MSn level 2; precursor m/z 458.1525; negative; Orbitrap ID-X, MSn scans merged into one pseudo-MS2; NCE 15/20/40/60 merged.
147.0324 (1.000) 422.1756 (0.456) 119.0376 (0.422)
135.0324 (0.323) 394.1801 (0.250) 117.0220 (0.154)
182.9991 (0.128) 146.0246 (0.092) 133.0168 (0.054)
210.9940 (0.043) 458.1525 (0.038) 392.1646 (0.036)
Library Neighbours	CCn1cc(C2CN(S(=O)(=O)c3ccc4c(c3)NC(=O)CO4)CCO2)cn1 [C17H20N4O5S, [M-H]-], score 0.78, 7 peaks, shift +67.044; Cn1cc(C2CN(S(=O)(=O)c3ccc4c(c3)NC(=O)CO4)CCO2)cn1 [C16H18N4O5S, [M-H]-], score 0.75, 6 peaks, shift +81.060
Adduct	[M+Cl]-
Neutral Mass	423.1828
Candidate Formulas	C14H28F3N3O8 (+0.6 ppm), C20H29N3O5S (+0.7 ppm), C18H31FNO7P (+2.1 ppm), C18H26ClF4N5 (+4.3 ppm); 65 CHNOPSFCl formulas within 5 ppm
Formula	C20H29N3O5S
Fragments	422.1756 C20H28N3O5S-; 394.1801 C19H28N3O4S-; 392.1646 C19H26N3O4S-; 146.0246 C8H4NO2-
Neutral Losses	ClH (hydrogen chloride) to 422.1756
Smiles	CCCN(CCC)C(=O)C1CCN(S(=O)(=O)c2ccc3c(c2)NC(=O)CO3)CC1
